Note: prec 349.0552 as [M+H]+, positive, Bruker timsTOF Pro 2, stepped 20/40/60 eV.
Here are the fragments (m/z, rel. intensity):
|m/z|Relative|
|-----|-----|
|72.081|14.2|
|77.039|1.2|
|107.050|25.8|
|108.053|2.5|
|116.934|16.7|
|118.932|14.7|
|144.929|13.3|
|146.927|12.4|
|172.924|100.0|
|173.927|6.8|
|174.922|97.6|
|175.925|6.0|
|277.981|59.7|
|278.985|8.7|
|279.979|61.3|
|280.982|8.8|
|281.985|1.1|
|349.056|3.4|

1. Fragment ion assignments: 277.981 C12H9BrNO2+, 172.924 C5H2BrO2+, 144.929 C4H2BrO+, 116.934 C3H2Br+, 72.081 C4H10N+
2. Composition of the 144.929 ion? C4H2BrO+
3. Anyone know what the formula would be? C16H17BrN2O2
4. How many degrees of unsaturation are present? 9
5. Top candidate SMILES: O=C(Nc1ccc(CN2CCCC2)cc1)c1coc(Br)c1
